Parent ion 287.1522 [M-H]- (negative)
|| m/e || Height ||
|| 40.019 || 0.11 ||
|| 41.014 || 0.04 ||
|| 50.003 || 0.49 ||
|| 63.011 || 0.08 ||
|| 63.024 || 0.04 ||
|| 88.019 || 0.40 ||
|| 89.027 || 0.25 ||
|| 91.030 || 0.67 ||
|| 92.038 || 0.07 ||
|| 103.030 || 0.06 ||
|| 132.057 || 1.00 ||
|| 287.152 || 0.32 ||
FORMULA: C15H20N4O2
SMILES: Cc1nnc2ccc(C(=O)NC3CCOC(C)(C)C3)cn12
INSTRUMENT: Orbitrap ID-X, MSn scans merged into one pseudo-MS2
COLLISION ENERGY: merged NCE 20/40/45/60
